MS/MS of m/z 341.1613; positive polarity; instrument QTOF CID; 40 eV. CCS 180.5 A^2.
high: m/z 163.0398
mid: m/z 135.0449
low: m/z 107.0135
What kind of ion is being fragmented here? [M+H]+
Composition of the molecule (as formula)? C18H20N4O3
Formula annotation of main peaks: 163.0398 C9H7O3+; 135.0449 C8H7O2+; 107.0135 C6H3O2+
List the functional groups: amide; benzene ring; piperidine
Deduced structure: O=C(c1ccc2c(c1)OCCO2)N1CCC(Nc2cccnn2)CC1
